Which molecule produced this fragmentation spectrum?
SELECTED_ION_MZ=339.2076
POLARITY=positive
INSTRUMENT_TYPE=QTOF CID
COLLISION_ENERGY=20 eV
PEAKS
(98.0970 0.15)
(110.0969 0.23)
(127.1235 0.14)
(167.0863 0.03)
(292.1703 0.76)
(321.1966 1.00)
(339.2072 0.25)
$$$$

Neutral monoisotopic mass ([M+H]+): 339.2076 - 1.0073 = 338.2003 Da
There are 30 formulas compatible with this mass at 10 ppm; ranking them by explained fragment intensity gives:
C12H28FN6O2P +2.3 ppm, 100%
C21H26N2O2 +2.6 ppm, 100%
C11H24F2N8O2 +3.8 ppm, 100%
C18H27FN2O3 -0.7 ppm, 99%
C13H30N4O4S +4.6 ppm, 99%
Candidate C21H26N2O2 preferred (+2.6 ppm, RDBE 10); candidates such as C11H24F2N8O2 achieve the same coverage only with more heteroatom kinds.
MS2 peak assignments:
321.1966 C21H25N2O+, loss of water (H2O)
292.1703 C20H22NO+, loss of CH5NO
127.1235 C7H15N2+, loss of C14H12O2
110.0969 C7H12N+, loss of C14H15NO2
98.0970 C6H12N+, loss of C15H15NO2
Give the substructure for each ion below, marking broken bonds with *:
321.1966 *C1(C(C)NC(=O)Cc2ccc(-c3ccccc3)cc2)CCNCC1
127.1235 *NC(C)C1(*)CCNCC1
110.0969 *C(C)C1(*)CCNCC1
The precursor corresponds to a C21H26N2O2 species with structure CC(NC(=O)Cc1ccc(-c2ccccc2)cc1)C1(O)CCNCC1.
